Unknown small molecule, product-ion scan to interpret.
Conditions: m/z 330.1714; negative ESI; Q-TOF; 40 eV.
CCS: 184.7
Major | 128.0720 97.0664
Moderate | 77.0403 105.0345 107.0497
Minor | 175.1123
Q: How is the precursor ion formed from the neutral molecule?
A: [M-H]-
Q: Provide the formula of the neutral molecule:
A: C19H25NO4
Q: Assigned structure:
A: C1CC(C(=O)O)CN(C(=O)C(OC2CCCC2)c2ccccc2)C1
Q: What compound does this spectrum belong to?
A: 1-[2-(cyclopentyloxy)-2-phenylacetyl]piperidine-3-carboxylic acid
